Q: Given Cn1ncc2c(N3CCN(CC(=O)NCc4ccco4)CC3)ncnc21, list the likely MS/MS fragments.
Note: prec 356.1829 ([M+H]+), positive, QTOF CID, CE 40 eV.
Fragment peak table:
81.0340 (9, C5H5O+), 82.0656 (2, C5H8N+), 133.0515 (3, C6H5N4+), 150.0783 (3, C6H8N5+), 176.0938 (100, C8H10N5+), 202.1094 (46, C10H12N5+), 231.1360 (5, C11H15N6+)
CCS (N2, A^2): 183.4
